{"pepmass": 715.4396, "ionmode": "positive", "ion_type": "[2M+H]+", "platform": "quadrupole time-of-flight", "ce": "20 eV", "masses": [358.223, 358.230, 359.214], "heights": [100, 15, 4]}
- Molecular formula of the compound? C19H27N5O2
